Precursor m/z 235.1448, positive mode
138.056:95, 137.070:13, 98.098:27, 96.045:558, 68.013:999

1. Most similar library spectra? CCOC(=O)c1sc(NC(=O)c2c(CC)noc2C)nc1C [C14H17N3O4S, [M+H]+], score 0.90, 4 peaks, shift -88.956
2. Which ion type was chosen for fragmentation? [M+H-H2O]+
3. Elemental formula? C13H20N2O3
4. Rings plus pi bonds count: 5
5. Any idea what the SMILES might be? CCc1noc(C)c1C(=O)N(C)CC1(CO)CC1
6. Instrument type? Bruker timsTOF Pro 2
7. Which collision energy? 40 eV
8. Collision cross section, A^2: 152.0
